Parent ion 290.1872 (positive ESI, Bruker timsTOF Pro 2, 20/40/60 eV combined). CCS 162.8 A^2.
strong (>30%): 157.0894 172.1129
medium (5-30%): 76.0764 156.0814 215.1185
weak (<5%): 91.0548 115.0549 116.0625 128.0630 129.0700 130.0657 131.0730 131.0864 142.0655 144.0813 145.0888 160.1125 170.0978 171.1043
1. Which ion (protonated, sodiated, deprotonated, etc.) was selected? [M+H]+
2. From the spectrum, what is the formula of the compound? C16H23N3O2
3. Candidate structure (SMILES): Cc1ccc2c(CCNC(=O)NCC(C)O)cn(C)c2c1
